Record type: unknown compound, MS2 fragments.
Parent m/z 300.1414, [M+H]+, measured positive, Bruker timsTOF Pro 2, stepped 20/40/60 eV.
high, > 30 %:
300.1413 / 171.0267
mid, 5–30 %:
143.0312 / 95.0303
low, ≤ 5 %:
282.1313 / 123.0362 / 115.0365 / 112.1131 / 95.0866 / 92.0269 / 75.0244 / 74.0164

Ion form [M+H]+; neutral M computed as 300.1414 - 1.0073 = 299.1341.
Elemental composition C15H19F2NO3 (+2.8 ppm, RDBE 6), picked from 27 formulas within 10 ppm.
Working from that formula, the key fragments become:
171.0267 C8H5F2O2+, loss of C7H15NO
143.0312 C7H5F2O+, loss of C8H15NO2
Pretty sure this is FC(F)Oc1cccc(C(=O)N2CCC(CO)CC2C)c1 - formula checks out as C15H19F2NO3.
